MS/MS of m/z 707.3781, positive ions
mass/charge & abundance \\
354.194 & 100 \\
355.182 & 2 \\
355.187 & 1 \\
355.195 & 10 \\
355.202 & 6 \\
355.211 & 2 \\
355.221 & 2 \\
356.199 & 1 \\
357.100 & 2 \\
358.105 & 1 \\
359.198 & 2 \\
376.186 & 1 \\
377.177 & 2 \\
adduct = [2M+H]+
formula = C19H23N5O2
fragments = 354.194 C19H24N5O2+
rdbe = 11
instrument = Bruker timsTOF Pro 2
collision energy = 20 eV
ccs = 258.4
